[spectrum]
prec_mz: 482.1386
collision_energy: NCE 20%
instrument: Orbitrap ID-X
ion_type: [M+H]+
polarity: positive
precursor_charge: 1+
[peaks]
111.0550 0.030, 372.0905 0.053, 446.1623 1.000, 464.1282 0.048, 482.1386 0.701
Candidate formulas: C24H21ClFN5O3 (-0.8 ppm), C15H32ClN3O8S2 (-1.3 ppm), C18H26Cl2F5N3O2 (-1.9 ppm), C14H27ClF6N3O4P (-3.9 ppm); 171 CHNOPSFCl formulas within 5 ppm. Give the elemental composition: C24H21ClFN5O3. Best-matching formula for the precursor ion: C24H22ClFN5O3+. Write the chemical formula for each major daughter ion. 464.1282 C24H20ClFN5O2+; 446.1623 C24H21FN5O3+; 372.0905 C19H16ClFN3O2+; 111.0550 C5H7N2O+. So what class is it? Organoheterocyclic compounds > Diazines > Pyrimidines and pyrimidine derivatives. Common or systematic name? nedisertib. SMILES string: COc1ccc(C(O)c2cc(-c3ncnc4cc(N5CCOCC5)ccc34)c(F)cc2Cl)nn1.
